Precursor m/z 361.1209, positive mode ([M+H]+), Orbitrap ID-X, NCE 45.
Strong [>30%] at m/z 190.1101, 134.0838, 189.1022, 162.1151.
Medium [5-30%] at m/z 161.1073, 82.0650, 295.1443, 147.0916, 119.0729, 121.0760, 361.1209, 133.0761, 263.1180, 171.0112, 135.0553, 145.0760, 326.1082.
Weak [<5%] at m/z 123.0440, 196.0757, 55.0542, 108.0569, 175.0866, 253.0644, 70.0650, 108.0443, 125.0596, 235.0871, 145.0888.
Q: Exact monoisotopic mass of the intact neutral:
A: 360.1144
Q: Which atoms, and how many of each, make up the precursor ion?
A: C18H21N2O4S+
Q: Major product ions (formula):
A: 190.1101 C11H14N2O+, 189.1022 C11H13N2O+, 162.1151 C10H14N2+, 161.1073 C10H13N2+, 134.0838 C8H10N2+
Q: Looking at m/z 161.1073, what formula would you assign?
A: C10H13N2+
Q: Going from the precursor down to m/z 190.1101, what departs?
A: C7H7O3S
Q: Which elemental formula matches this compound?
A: C18H20N2O4S
Q: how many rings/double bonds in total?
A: 10
Q: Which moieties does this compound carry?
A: lactam, methoxy, aniline nitrogen, sulfonamide, benzene ring
Q: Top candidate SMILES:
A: c1cc(OC)ccc1S(=O)(=O)Nc1cccc(N2CCCCC2=O)c1
